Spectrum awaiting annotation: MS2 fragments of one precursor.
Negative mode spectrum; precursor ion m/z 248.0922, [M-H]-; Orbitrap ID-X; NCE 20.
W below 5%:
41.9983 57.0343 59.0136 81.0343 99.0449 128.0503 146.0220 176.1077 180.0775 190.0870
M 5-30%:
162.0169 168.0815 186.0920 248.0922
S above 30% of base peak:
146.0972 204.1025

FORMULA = C13H15NO4
SMILES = CC1OCC(=O)N(Cc2ccccc2)C1C(=O)O
